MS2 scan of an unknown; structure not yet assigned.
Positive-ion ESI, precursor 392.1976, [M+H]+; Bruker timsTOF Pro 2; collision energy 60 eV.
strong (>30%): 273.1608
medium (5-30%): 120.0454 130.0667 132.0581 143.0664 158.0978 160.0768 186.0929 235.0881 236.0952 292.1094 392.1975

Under [M+H]+, neutral M equals 392.1976 - 1.0073 = 391.1903 Da.
80 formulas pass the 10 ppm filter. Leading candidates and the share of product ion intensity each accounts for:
C16H25N9OS +0.1 ppm, 88%
C23H25N3O3 +1.9 ppm, 93%
C13H23F2N9O3 +2.9 ppm, 86%
C19H29F3NO2P +3.9 ppm, 87%
C18H26ClN7O +4.1 ppm, 81%
Note: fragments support C23H25N3O3 best. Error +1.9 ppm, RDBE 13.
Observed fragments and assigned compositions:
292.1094 C17H14N3O2+, loss of C6H12O
236.0952 C15H12N2O+, loss of C8H14NO2
235.0881 C15H11N2O+, loss of C8H15NO2
186.0929 C12H12NO+, loss of C11H14N2O2
160.0768 C10H10NO+, loss of C13H16N2O2
158.0978 C11H12N+, loss of C12H14N2O3
130.0667 C9H8N+, loss of C14H18N2O3
We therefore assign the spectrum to CCOC1CCN(C(=O)c2ccc(-n3c(C)nc4ccccc4c3=O)cc2)CC1, a compound of formula C23H25N3O3.
